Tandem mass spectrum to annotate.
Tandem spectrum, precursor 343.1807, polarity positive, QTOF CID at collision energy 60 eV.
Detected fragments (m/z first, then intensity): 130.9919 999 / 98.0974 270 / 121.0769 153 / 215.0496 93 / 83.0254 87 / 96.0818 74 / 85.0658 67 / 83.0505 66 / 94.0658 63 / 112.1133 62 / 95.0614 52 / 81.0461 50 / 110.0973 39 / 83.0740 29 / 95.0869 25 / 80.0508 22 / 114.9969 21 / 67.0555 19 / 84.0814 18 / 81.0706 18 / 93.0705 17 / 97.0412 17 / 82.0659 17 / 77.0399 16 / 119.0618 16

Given [M+H]+, one obtains M = 343.1807 - 1.0073 = 342.1734 Da.
Entry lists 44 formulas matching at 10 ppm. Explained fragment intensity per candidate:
C15H23F5N2O +1.1 ppm, 88%
C15H26N4O3S +2.5 ppm, 100%
C9H27N8O2PS +5.5 ppm, 92%
Given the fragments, C15H26N4O3S is the most plausible formula (+2.5 ppm; RDBE 5).
Breaking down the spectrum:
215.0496 C8H11N2O3S+, loss of C7H16N2
130.9919 C3H3N2O2S+, loss of C12H24N2O
121.0769 C7H9N2+, loss of C8H18N2O3S
98.0974 C6H12N+, loss of C9H15N3O3S
96.0818 C6H10N+, loss of C9H17N3O3S
Which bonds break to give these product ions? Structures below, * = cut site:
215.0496 *S(=O)(=O)c1cnn(C2CCOCC2)c1
130.9919 *n1cc(S(*)(=O)=O)cn1
96.0818 *C1C(C)CCCN1*
Matched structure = 1-(3-methyl-1-{[1-(oxan-4-yl)-1H-pyrazol-4-yl]sulfonyl}piperidin-2-yl)methanamine, C15H26N4O3S, CC1CCCN(S(=O)(=O)c2cnn(C3CCOCC3)c2)C1CN
